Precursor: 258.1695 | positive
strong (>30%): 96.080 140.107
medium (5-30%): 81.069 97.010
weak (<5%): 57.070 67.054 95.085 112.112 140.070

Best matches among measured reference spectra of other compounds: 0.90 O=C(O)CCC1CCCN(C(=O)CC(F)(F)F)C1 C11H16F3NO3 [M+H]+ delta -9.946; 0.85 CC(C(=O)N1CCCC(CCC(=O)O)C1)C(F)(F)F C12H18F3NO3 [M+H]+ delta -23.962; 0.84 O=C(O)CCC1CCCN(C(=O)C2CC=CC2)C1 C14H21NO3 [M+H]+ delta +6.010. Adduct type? [M+H]+. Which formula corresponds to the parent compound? C13H23NO4. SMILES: CC(C)(C)OC(=O)N1CCCC(CCC(=O)O)C1. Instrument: Orbitrap ID-X. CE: NCE 60.
